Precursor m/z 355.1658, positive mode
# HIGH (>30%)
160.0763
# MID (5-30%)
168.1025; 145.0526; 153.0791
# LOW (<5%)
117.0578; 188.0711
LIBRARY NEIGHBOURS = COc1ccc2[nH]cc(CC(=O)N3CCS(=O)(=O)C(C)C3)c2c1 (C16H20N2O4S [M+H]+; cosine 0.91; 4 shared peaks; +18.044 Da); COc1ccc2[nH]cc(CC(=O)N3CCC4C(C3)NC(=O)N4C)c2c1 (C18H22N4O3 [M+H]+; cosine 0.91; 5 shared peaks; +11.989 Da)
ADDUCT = [M+H]+
FORMULA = C20H22N2O4
FRAGMENTS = 168.1025 C9H14NO2+; 160.0763 C10H10NO+; 153.0791 C8H11NO2+; 145.0526 C9H7NO+; 117.0578 C8H7N+
SMILES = COc1cc(OC)cc(N(C)C(=O)Cc2c[nH]c3ccc(OC)cc23)c1
NAME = N-(3,5-dimethoxyphenyl)-2-(5-methoxy-1H-indol-3-yl)-N-methylacetamide
INSTRUMENT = Bruker timsTOF Pro 2
COLLISION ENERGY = 40 eV
CCS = 188.4
